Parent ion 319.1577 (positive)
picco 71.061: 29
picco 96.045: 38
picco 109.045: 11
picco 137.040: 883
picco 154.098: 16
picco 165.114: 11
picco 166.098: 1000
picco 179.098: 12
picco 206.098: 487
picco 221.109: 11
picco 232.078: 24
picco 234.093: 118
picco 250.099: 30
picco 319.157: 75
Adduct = [M+H]+
Candidate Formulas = C11H22F4N4S (+0.9 ppm), C16H19FN4O2 (+3.8 ppm), C11H25F2N2O4P (-5.0 ppm), C15H27ClN2OS (-8.9 ppm); 36 CHNOPSFCl formulas within 10 ppm
Formula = C16H19FN4O2
Fragments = 206.098 C12H13FNO+; 166.098 C8H12N3O+; 137.040 C8H6FO+
Name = 5-[1-(2-fluoro-5-methylbenzoyl)pyrrolidin-2-yl]-N,N-dimethyl-1,2,4-oxadiazol-3-amine
Smiles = Cc1ccc(F)c(C(=O)N2CCCC2c2nc(N(C)C)no2)c1
Instrument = Bruker timsTOF Pro 2
Collision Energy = 20 eV
